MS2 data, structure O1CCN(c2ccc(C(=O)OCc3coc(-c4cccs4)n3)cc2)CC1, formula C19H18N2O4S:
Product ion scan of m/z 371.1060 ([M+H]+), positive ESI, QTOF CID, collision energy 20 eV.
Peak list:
mz_values = np.array([109.0113, 136.0222, 164.0172, 190.0869, 327.1173, 371.1069])
intensity_values = np.array([16, 23, 100, 63, 14, 8])
